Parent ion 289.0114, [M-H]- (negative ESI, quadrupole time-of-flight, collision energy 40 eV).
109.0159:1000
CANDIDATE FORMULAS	C11H4F2N6S (+0.2 ppm), C10H6ClF3N4O (+1.6 ppm), C7H16Cl2N4S2 (-2.3 ppm); 66 CHNOPSFCl formulas within 10 ppm
FORMULA	C10H6ClF3N4O
FRAGMENTS	109.0159 C3HN4O-
SMILES	O=C(Nc1nnc[nH]1)c1cc(Cl)cc(C(F)(F)F)c1
